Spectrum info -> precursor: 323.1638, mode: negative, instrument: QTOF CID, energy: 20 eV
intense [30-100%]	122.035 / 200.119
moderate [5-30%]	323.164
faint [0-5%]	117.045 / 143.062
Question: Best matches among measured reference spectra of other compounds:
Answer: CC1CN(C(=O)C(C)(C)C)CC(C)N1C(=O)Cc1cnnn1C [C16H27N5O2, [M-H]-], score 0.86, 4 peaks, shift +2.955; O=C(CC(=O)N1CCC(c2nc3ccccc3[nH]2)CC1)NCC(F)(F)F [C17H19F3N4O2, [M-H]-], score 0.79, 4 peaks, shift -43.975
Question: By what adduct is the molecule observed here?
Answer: [M-H]-
Question: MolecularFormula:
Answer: C17H20N6O
Question: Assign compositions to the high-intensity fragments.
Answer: 200.119 C12H14N3-; 122.035 C5H4N3O-
Question: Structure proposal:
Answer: C(NC(=O)N1CCCN(c2ccccc2C#N)CC1)c1cc[nH]n1
